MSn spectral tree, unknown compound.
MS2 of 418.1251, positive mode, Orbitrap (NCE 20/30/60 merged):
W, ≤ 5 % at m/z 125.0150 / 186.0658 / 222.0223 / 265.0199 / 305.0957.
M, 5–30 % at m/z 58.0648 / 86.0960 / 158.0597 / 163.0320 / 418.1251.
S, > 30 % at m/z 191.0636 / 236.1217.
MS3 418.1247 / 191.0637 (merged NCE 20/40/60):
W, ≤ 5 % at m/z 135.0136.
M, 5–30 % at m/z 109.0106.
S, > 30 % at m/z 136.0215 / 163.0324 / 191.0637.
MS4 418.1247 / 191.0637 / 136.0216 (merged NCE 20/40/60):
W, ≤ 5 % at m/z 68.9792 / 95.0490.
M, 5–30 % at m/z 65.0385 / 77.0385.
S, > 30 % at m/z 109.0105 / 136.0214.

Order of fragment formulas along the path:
C20H24N3O3S2+, minus C10H13NO3S gives C10H11N2S+, minus C3H5N gives C7H6NS+
What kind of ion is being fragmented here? [M+H]+. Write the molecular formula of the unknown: C20H23N3O3S2. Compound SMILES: CN(C)CCCN(C(=O)CS(=O)(=O)c1ccccc1)c1nc2ccccc2s1.
